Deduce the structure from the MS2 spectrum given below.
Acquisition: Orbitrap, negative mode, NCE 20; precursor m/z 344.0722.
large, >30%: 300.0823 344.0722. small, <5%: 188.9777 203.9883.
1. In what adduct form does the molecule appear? [M-H]-
2. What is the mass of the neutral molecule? 345.0802
3. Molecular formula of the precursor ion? C15H19ClNO4S-
4. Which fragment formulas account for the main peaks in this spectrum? 300.0823 C14H19ClNO2S-, 188.9777 C7H6ClO2S-
5. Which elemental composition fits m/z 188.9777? C7H6ClO2S-
6. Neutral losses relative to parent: CO2 (carbon dioxide) to 300.0823
7. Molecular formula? C15H20ClNO4S
8. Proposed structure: Cc1ccc(Cl)cc1S(=O)(=O)N1CCCC(CCC(=O)O)C1
